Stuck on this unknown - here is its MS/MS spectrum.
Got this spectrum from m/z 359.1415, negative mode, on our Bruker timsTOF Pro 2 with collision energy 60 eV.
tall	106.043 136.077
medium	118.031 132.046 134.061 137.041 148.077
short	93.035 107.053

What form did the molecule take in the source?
[M-H]-
Which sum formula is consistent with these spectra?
C19H21FN2O4
Putative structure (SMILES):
CN(Cc1cccc(O)c1)C(=O)NCCc1cc(F)cc2c1OCOC2
